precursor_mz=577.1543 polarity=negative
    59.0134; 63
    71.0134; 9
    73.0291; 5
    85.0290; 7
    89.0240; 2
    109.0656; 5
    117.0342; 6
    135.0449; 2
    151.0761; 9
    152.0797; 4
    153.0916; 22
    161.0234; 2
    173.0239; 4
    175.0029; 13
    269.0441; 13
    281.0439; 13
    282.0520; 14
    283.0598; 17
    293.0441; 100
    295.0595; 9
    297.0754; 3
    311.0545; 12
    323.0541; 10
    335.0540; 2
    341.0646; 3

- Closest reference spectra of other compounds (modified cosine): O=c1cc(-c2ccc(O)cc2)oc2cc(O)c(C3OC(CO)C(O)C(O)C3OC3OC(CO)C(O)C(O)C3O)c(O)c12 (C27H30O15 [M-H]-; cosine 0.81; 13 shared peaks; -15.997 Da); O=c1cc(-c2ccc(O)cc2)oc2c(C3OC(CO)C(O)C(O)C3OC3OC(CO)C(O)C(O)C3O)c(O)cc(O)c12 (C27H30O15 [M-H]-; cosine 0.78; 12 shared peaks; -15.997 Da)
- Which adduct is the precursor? [M-H]-
- Neutral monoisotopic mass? 578.1636
- Empirical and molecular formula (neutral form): C27H30O14
- Formula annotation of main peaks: 311.0545 C17H11O6-; 293.0441 C17H9O5-; 283.0598 C16H11O5-; 282.0520 C16H10O5-; 281.0439 C16H9O5-; 269.0441 C15H9O5-; 175.0029 C9H3O4-; 59.0134 C2H3O2-
- Hallmark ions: 59.0134 = acetate or sugar cross-ring ion
- What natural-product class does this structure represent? Shikimates and Phenylpropanoids; Flavonoids; Flavones
- Canonical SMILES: OC1C(C)OC(OC2C(c3c(O)cc4oc(-c5ccc(O)cc5)cc(=O)c4c3O)OC(CO)C(O)C2O)C(O)C1O
- Identify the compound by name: isovitexin 2''-O-rhamnoside
- Which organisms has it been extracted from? Tripterospermum japonicum, Tripterospermum chinense, among others
- Instrument: Orbitrap ID-X
- Energy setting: NCE 60%
